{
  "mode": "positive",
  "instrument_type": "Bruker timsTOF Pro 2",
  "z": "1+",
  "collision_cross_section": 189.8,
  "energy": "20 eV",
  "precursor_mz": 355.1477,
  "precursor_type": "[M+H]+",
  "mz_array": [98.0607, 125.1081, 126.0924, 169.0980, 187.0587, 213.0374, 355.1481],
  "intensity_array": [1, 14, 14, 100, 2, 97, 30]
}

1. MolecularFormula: C20H22N2O2S
2. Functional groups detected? amide; lactam; benzene ring; thiophene
3. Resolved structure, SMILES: O=C(NCCCN1CCCC1=O)c1cc2c(s1)-c1ccccc1CC2
4. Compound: N-[3-(2-oxopyrrolidin-1-yl)propyl]-4H,5H-naphtho[1,2-b]thiophene-2-carboxamide
